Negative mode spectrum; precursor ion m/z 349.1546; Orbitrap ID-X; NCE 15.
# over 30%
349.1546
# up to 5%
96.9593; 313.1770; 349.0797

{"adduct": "[M+Cl]-", "neutral_mass": "314.1855", "formula": "C16H22N6O", "groups": "amide; pyrazole", "smiles": "O=C(NCCNc1ccc(-n2cccn2)nn1)C1CCCCC1"}
